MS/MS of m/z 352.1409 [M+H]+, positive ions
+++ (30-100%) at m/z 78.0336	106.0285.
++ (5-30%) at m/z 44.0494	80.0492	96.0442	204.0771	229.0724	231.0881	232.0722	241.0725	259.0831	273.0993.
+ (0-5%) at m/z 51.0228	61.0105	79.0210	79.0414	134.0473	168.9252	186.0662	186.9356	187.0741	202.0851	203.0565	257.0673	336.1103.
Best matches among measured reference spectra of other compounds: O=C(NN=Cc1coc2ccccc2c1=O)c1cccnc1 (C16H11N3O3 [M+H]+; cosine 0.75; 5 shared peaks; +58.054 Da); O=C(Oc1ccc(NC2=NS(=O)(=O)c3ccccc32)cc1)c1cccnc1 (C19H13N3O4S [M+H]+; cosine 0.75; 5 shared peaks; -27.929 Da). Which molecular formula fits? C18H17N5O3. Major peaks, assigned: 232.0722 C11H10N3O3+; 231.0881 C11H11N4O2+; 106.0285 C6H4NO+; 80.0492 C5H6N+; 78.0336 C5H4N+. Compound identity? PIK-90. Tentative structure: COc1ccc2c3n(c(=NC(=O)c4cccnc4)nc2c1OC)CCN3. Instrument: Orbitrap ID-X. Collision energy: 60% (normalized).
